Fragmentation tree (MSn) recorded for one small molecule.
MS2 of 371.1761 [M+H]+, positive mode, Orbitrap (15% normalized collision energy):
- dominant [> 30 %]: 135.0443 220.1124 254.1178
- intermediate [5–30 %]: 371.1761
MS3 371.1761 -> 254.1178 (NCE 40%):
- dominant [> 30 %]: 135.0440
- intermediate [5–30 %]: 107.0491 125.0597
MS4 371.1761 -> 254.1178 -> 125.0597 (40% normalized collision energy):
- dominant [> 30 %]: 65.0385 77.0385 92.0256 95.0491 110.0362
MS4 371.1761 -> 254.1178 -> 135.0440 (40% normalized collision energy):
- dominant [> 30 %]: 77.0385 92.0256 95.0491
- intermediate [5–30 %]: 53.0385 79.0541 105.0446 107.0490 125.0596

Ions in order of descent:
C24H23N2O2+ -(C8H7N)-> C16H16NO2+ -(C8H9N)-> C8H7O2+
1. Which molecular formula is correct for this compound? C24H22N2O2
2. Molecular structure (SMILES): COc1cccc(C(=O)NCC(c2ccccc2)c2c[nH]c3ccccc23)c1
